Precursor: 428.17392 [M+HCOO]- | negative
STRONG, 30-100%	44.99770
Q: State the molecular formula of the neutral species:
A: C20H22FN5O2
Q: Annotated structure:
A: CNC(=O)CCCN(C)C(=O)c1cnn(-c2ccccc2F)c1-n1cccc1
Q: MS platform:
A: Orbitrap ID-X
Q: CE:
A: NCE 60
